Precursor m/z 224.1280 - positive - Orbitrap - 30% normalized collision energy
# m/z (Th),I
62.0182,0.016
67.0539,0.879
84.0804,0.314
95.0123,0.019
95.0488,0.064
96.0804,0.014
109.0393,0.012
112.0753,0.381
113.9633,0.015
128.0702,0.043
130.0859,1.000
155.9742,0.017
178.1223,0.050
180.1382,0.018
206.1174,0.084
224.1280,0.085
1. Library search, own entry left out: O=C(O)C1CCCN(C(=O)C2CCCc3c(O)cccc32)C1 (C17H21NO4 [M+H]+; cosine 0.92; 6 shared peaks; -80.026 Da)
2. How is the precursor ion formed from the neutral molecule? [M+H]+
3. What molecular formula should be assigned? C12H17NO3
4. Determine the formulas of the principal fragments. 206.1174 C12H16NO2+; 178.1223 C11H16NO+; 130.0859 C6H12NO2+; 128.0702 C6H10NO2+; 112.0753 C6H10NO+; 95.0488 C6H7O+; 84.0804 C5H10N+; 67.0539 C5H7+
5. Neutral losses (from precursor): H2O (water) to 206.1174, CH2O2 (formic acid (or H2O + CO)) to 178.1223
6. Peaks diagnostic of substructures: 84.0804 = tetrahydropyridinium (piperidine type)
7. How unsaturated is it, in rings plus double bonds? 5
8. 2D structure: O=C(O)C1CCCN(C(=O)C2CC=CC2)C1
